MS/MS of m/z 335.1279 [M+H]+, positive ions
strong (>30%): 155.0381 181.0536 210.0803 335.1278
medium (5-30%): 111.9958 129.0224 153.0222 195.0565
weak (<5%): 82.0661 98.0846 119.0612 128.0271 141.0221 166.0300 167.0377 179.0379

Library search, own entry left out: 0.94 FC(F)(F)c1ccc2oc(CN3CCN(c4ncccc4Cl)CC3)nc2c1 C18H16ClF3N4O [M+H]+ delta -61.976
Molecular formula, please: C16H19ClN4O2
MS2 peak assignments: 210.0803 C10H13ClN3+; 181.0536 C9H10ClN2+; 155.0381 C7H8ClN2+
Any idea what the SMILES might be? Clc1cccnc1N1CCN(Cc2noc3c2COCC3)CC1
Which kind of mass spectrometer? Bruker timsTOF Pro 2
CE: 20/40/60 eV combined
CCS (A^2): 178.5
